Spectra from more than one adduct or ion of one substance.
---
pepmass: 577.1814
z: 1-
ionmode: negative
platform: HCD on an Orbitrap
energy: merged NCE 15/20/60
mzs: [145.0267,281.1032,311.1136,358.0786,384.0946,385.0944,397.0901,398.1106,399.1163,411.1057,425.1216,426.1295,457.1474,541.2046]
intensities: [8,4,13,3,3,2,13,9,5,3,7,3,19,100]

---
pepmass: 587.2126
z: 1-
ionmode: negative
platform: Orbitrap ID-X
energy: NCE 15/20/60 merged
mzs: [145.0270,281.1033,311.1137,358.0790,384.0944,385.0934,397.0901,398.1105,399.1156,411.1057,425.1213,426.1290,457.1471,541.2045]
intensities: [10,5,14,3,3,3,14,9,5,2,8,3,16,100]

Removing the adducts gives 542.2120 from 577.1814 as [M+Cl]-; 542.2144 from 587.2126 as [M+HCOO]-.
{"formula": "C28H29F3N4O4", "fragments": "from the [M+HCOO]- precursor, 541.2045 C28H28F3N4O4-; 145.0270 C7H4F3-", "class": "Organoheterocyclic compounds > Pyridines and derivatives > Bipyridines and oligopyridines", "smiles": "Cc1ncc(NC(=O)c2cccc(C(F)(F)F)c2)cc1-c1cnc(OC2CCOCC2)c(N2CCOCC2)c1"}
